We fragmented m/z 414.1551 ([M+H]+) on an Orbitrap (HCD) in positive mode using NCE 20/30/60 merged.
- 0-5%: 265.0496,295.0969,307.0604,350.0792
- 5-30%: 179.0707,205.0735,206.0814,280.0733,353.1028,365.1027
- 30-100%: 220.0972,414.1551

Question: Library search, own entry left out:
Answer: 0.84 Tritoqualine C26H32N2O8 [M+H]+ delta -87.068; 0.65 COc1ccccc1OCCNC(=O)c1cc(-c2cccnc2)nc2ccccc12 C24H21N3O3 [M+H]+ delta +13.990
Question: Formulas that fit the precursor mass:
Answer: C22H23NO7 (+0.9 ppm), C17H30Cl2FN3OS (+1.8 ppm), C15H25F6NO3S (+4.6 ppm); 72 CHNOPSFCl formulas within 5 ppm
Question: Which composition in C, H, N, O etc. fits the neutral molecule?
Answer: C22H23NO7
Question: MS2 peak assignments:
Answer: 365.1027 C21H17O6+, 353.1028 C20H17O6+, 220.0972 C12H14NO3+, 205.0735 C11H11NO3+, 179.0707 C10H11O3+
Question: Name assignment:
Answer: Gnoscopine
Question: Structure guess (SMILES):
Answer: O1COc2cc3c(c(OC)c21)C(C1OC(=O)c2c1ccc(OC)c2OC)N(C)CC3
